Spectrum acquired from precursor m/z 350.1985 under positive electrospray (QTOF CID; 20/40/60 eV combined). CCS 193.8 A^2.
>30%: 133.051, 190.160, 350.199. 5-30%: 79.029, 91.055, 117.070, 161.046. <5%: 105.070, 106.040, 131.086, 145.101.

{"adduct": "[M+H]+", "formula": "C20H23N5O", "groups": "amide, benzene ring, piperidine, pyrimidine", "smiles": "O=C(Cc1nc2ncccn2n1)N1CCC(CCc2ccccc2)CC1"}
